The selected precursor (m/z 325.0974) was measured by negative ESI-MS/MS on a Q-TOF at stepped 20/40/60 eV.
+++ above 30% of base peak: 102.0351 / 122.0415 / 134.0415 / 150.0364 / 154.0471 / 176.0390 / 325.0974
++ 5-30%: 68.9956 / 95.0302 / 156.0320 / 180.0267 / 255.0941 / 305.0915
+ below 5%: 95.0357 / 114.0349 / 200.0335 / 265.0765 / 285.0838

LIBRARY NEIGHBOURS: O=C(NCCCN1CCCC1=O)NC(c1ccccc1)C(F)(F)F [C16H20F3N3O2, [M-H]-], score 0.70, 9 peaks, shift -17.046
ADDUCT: [M-H]-
NEUTRAL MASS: 326.1042
CANDIDATE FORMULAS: C13H18N4O4S (-0.6 ppm), C16H14F4N2O (+1.4 ppm), C14H14N8S (-4.7 ppm), C13H21ClF2N2OS (+4.8 ppm); 63 CHNOPSFCl formulas within 10 ppm
FORMULA: C16H14F4N2O
GROUPS: urea; benzene ring; trifluoromethyl; aryl fluoride
SMILES: O=C(NCc1ccc(F)cc1)NC(c1ccccc1)C(F)(F)F
NAME: 3-[(4-fluorophenyl)methyl]-1-(2,2,2-trifluoro-1-phenylethyl)urea
